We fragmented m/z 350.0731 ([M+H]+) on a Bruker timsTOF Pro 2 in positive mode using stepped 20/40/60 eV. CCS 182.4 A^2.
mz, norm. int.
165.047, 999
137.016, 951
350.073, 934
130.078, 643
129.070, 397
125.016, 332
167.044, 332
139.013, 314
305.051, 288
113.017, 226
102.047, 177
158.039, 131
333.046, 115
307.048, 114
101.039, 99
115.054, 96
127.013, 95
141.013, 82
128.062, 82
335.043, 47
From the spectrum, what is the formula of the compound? C16H16ClN3O2S
In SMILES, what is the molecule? NC(=O)Cc1csc(NC(=O)C2(c3ccc(Cl)cc3)CCC2)n1
Library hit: N-[4-(carbamoylmethyl)-1,3-thiazol-2-yl]-1-(4-chlorophenyl)cyclobutane-1-carboxamide
